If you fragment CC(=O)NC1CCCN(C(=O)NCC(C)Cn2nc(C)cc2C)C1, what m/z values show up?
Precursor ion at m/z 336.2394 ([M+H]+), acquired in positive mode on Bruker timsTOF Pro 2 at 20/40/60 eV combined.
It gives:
84.081	10
97.077	20
109.076	6
126.092	2
127.087	2
143.118	40
151.123	21
169.098	4
194.129	100
336.240	6
